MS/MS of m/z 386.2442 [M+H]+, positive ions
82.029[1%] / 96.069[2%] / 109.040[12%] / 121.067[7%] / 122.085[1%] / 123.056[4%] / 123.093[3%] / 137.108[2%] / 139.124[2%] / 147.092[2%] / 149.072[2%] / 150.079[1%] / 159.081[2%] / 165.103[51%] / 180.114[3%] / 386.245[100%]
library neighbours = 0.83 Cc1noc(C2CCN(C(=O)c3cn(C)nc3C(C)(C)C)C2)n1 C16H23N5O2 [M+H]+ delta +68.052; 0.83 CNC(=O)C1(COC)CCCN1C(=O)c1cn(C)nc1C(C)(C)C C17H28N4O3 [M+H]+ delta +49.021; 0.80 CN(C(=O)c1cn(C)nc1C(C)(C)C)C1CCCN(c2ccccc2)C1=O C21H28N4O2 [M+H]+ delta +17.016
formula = C22H31N3O3
fragments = 165.103 C9H13N2O+; 123.056 C6H7N2O+; 121.067 C8H9O+; 109.040 C5H5N2O+
smiles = COc1ccc(C2(CNC(=O)c3cn(C)nc3C(C)(C)C)CCOCC2)cc1
name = 3-tert-butyl-N-{[4-(4-methoxyphenyl)oxan-4-yl]methyl}-1-methyl-1H-pyrazole-4-carboxamide
instrument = Bruker timsTOF Pro 2
collision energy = stepped 20/40/60 eV
ccs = 200.6
